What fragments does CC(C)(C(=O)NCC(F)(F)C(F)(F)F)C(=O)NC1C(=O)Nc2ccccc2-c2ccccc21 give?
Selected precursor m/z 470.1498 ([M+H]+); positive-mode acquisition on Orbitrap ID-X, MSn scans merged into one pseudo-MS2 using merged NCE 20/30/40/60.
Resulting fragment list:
m/z 152.062 intensiteit 154
m/z 153.070 intensiteit 46 C12H9+
m/z 180.081 intensiteit 1000 C13H10N+
m/z 190.065 intensiteit 190 C6H9F5N+
m/z 199.015 intensiteit 21
m/z 207.092 intensiteit 56 C14H11N2+
m/z 208.076 intensiteit 98 C14H10NO+
m/z 218.060 intensiteit 64 C7H9F5NO+
m/z 225.102 intensiteit 119 C14H13N2O+
m/z 251.082 intensiteit 90 C15H11N2O2+
m/z 321.123 intensiteit 68 C19H17N2O3+
m/z 470.149 intensiteit 36 C22H21F5N3O3+
